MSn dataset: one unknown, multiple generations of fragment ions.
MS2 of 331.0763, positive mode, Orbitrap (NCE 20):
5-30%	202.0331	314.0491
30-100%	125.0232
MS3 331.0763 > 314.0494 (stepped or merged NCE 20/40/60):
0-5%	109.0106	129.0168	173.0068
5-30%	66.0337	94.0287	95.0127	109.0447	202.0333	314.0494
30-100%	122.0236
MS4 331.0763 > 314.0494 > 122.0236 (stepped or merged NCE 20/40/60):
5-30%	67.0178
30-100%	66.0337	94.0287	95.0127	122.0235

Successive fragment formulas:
C13H16FN2O5S+ -(H3N)-> C13H13FNO5S+ -(C7H9FO3S)-> C6H4NO2+
So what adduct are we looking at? [M+NH4]+. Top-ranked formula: C13H12FNO5S. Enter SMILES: Cc1cc(F)ccc1S(=O)(=O)NCc1ccc(C(=O)O)o1.
